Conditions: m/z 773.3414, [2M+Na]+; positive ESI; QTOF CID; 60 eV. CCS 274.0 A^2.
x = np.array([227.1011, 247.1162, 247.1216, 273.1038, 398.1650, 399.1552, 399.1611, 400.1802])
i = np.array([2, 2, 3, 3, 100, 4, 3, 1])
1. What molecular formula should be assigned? C20H23F2N3O2
2. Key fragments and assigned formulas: 398.1650 C20H23F2N3NaO2+
3. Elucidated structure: CCCC(NC(=O)NCc1ccc(F)cc1)C(=O)NCc1ccc(F)cc1
